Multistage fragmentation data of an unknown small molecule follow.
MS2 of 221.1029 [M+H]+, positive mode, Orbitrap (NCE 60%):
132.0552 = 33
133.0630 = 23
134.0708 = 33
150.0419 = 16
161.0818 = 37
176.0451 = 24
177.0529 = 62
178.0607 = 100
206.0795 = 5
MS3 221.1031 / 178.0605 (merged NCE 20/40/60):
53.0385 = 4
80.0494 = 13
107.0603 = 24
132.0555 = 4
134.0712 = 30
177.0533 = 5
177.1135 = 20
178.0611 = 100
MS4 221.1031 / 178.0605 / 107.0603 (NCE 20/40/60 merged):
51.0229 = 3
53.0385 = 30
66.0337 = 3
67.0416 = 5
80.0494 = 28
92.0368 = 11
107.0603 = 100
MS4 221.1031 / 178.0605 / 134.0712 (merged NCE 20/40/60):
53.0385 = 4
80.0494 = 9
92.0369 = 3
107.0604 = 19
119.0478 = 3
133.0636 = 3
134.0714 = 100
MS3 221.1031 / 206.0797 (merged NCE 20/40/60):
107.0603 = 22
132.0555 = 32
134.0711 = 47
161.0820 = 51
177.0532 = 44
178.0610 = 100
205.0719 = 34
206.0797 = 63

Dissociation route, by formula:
C10H13N4O2+, minus C2H5N gives C8H8N3O2+, minus CO2 gives C7H8N3+
C10H13N4O2+, minus CH3 gives C9H10N4O2+
Identify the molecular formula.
C10H12N4O2
SMILES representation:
CN(C)c1ncnc2c1cc(C(=O)O)n2C
